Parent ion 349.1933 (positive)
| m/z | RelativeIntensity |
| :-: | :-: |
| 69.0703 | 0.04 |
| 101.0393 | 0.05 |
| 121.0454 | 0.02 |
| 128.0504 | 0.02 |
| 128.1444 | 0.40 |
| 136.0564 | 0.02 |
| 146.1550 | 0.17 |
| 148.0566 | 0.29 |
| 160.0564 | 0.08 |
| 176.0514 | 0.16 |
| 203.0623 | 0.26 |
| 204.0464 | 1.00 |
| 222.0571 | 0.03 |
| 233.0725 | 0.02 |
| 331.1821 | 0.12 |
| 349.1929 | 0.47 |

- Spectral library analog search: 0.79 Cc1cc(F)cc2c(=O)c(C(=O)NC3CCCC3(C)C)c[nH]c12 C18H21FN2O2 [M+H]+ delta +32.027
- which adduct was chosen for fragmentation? [M+H]+
- Formulas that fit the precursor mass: C14H29ClN6S (-0.8 ppm), C12H25FN8OS (+1.2 ppm), C19H25FN2O3 (+3.2 ppm), C14H28N4O4S (+8.3 ppm), C18H33ClO2S (-8.5 ppm); 40 CHNOPSFCl formulas within 10 ppm
- Which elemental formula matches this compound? C19H25FN2O3
- Assign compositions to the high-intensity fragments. 204.0464 C11H7FNO2+; 203.0623 C11H8FN2O+; 148.0566 C9H7FN+; 146.1550 C8H20NO+; 128.1444 C8H18N+
- Known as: 6-fluoro-N-[4-hydroxy-2-(2-methylpropyl)butyl]-8-methyl-4-oxo-1,4-dihydroquinoline-3-carboxamide
- Structure, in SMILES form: Cc1cc(F)cc2c(=O)c(C(=O)NCC(CCO)CC(C)C)c[nH]c12
- MS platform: Bruker timsTOF Pro 2
- CE: stepped 20/40/60 eV
- CCS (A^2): 187.0
